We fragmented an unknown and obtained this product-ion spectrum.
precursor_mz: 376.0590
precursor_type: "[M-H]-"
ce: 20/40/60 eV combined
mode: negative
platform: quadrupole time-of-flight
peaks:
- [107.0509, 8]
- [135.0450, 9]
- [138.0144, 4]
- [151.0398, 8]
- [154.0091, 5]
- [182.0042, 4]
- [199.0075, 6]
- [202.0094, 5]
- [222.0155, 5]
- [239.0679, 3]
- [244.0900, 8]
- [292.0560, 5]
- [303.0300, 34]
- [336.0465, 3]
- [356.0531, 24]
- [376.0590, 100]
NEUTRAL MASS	377.0657
PRECURSOR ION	C14H13F3N3O4S-
FRAGMENTS	356.0531 C14H12F2N3O4S-, 292.0560 C13H11FN3O2S-, 222.0155 C6H6F2N3O2S-, 202.0094 C6H5FN3O2S-, 199.0075 C8H7O4S-, 135.0450 C8H7O2-
NEUTRAL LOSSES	FH (hydrogen fluoride) to 356.0531
FORMULA	C14H14F3N3O4S
RDBE	8
GROUPS	carboxylic acid, aniline nitrogen, sulfonamide, benzene ring, pyrazole, trifluoromethyl
SMILES	CCn1ncc(NS(=O)(=O)c2ccc(C(=O)O)c(C)c2)c1C(F)(F)F
